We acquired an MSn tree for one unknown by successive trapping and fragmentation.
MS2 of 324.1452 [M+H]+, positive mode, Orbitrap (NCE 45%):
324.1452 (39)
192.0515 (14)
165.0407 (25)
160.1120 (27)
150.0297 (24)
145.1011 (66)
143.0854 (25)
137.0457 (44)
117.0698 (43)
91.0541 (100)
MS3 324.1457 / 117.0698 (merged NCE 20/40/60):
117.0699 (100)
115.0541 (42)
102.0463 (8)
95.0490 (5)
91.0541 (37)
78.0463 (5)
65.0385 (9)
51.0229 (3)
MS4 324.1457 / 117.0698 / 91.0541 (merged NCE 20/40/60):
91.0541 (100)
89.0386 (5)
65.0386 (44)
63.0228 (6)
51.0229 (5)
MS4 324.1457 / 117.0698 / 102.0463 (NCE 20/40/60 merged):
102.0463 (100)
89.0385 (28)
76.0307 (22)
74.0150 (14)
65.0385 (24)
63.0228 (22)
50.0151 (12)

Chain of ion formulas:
C17H18N5O2+, minus C8H9N5O2 gives C9H9+, minus C2H2 gives C7H7+
C17H18N5O2+, minus C8H9N5O2 gives C9H9+, minus CH3 gives C8H6+
FORMULA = C17H17N5O2
SMILES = O=C(c1cc(=O)n2[nH]cnc2n1)N1CCC(Cc2ccccc2)C1
